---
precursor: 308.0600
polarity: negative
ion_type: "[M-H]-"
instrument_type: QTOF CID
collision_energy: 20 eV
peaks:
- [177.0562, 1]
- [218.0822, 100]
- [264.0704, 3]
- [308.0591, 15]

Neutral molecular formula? C14H15NO5S
Which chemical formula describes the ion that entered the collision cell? C14H14NO5S-
Annotate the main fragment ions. 218.0822 C12H12NO3-
Can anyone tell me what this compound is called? 3-(2,3-dihydro-1,4-benzodioxine-6-amido)thiolane-3-carboxylic acid
Compound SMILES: O=C(NC1(C(=O)O)CCSC1)c1ccc2c(c1)OCCO2
